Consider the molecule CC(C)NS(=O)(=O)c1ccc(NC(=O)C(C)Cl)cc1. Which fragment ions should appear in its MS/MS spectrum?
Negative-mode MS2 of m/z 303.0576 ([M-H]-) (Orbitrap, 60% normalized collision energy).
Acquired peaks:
[63.962,28] "O2S-",[92.050,104] "C6H6N-",[94.029,59],[122.024,338],[144.045,39],[145.052,999],[146.060,456],[148.040,26],[161.047,314],[163.063,34],[213.069,43],[267.080,97] "C12H15N2O3S-"
